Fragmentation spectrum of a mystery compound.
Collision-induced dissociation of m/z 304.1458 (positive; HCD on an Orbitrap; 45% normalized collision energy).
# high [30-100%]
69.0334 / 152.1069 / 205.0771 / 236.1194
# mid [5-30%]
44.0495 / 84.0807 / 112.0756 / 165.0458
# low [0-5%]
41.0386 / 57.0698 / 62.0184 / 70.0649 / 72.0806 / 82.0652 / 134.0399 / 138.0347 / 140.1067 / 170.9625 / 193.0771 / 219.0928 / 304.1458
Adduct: [M+H]+
Precursor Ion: C16H19FN3O2+
Formula: C16H18FN3O2
Groups: amide, benzene ring, aryl fluoride
Smiles: c12cc(F)ccc1nc(N1CC(CN(C)C(=O)C3CC3)C1)o2
